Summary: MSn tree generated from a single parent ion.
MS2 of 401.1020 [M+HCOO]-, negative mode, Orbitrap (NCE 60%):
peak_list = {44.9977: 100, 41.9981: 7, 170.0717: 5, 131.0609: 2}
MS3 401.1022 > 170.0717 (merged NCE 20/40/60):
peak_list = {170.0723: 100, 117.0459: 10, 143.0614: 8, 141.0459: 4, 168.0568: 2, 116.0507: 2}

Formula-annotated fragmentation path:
C19H18ClN4O4- -(C9H10ClNO4)-> C10H8N3-
{"formula": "C18H17ClN4O2", "smiles": "Clc1cc(OC)cc(C(=O)NCCc2cnn(-c3ccccc3)n2)c1"}
